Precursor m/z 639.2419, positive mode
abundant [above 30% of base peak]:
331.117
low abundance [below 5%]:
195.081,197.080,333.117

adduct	[2M+Na]+
formula	C17H16N4O2
fragments	331.117 C17H16N4NaO2+
smiles	c1cccc(NC(=O)COc2ccccc2)c1-c1nncn1C
instrument	Bruker timsTOF Pro 2
collision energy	stepped 20/40/60 eV
ccs	244.7
